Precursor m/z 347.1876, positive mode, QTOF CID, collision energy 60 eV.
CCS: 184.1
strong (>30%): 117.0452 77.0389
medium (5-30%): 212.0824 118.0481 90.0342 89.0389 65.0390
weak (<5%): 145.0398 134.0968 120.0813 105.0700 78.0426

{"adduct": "[M+H]+", "precursor_ion": "C21H23N4O+", "fragments": "212.0824 C12H10N3O+, 134.0968 C9H12N+, 120.0813 C8H10N+, 89.0389 C7H5+, 77.0389 C6H5+", "formula": "C21H22N4O", "rdbe": "13", "name": "5-cyclopropyl-N-(2,3-dimethylphenyl)-N-methyl-1-phenyl-1H-1,2,4-triazole-3-carboxamide", "smiles": "Cc1cccc(N(C)C(=O)c2nc(C3CC3)n(-c3ccccc3)n2)c1C"}
